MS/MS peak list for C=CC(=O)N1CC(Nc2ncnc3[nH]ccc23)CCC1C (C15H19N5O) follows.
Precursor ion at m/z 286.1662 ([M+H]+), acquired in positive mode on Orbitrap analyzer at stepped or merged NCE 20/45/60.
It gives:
55.018[7] / 56.049[7] / 81.070[7] / 98.096[60] / 152.107[19] / 159.067[20] / 215.130[27] / 286.167[100]
